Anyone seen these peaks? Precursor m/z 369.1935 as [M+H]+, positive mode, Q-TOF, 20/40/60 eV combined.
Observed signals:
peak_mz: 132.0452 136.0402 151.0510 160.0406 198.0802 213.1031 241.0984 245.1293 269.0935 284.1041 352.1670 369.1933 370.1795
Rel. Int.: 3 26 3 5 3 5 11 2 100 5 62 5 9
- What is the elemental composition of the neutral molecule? C20H24N4O3
- Annotated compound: 1-methyl-N2-[4-methyl-3-(piperidine-1-carbonyl)phenyl]-1H-pyrrole-2,4-dicarboxamide
- Which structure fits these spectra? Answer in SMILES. Cc1ccc(NC(=O)c2cc(C(N)=O)cn2C)cc1C(=O)N1CCCCC1
